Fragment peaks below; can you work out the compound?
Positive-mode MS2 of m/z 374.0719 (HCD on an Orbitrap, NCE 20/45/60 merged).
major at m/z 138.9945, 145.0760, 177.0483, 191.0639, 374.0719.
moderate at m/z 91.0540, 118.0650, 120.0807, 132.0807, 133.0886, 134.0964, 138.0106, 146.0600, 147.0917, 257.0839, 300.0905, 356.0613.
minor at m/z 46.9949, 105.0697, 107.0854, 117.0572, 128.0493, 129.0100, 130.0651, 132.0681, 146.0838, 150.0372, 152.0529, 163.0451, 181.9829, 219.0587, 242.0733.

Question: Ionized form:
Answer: [M+H]+
Question: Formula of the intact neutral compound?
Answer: C18H16ClN3O2S
Question: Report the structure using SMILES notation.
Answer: Cc1ccc(C)c(N2C(=O)CSC2=NNC(=O)c2ccccc2Cl)c1
